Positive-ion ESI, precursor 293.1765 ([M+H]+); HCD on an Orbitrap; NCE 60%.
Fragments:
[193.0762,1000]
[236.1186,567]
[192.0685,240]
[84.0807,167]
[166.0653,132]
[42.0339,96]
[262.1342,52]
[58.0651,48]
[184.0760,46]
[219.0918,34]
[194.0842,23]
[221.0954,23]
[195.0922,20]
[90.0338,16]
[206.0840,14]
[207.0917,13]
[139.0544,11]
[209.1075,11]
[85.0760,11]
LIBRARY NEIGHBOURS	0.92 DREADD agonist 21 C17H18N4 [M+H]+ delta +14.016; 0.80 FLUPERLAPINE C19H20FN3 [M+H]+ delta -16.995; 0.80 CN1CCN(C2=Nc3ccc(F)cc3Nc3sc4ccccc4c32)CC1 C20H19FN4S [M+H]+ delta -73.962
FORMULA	C18H20N4
PRECURSOR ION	C18H21N4+
NAME	Deschloroclozapine
SMILES	CN1CCN(C2=Nc3ccccc3Nc3ccccc32)CC1
